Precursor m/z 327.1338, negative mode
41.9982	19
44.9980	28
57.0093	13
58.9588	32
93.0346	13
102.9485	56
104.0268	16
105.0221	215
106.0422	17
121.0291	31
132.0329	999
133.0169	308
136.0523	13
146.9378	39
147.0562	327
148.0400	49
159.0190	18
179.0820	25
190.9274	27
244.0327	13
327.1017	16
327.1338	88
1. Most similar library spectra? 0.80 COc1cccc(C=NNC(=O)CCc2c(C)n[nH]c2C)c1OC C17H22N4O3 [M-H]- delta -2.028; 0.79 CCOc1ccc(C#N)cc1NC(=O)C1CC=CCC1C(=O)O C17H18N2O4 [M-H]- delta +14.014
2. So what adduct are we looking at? [M-H]-
3. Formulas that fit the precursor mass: C8H22Cl2N10 (+1.5 ppm), C15H24ClF3O2 (-1.9 ppm), C18H20N2O4 (-3.8 ppm); 24 CHNOPSFCl formulas within 5 ppm
4. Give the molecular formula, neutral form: C18H20N2O4
5. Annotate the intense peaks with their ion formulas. 148.0400 C8H6NO2-; 147.0562 C8H7N2O-; 121.0291 C7H5O2-
6. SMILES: COc1ccc(CC(=O)NN=Cc2cccc(OC)c2OC)cc1
7. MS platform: Orbitrap ID-X, MSn scans merged into one pseudo-MS2
8. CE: merged NCE 20/30/40/60
